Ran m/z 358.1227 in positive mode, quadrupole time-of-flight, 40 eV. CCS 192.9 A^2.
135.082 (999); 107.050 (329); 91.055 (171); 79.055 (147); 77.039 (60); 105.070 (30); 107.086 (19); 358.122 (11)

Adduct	[M+H]+
Formula	C18H19N3O3S
Fragments	135.082 C9H11O+; 107.050 C7H7O+; 91.055 C7H7+; 79.055 C6H7+; 77.039 C6H5+
Smiles	CCOc1cccc(CNc2ncnc3ccc(S(C)(=O)=O)cc23)c1
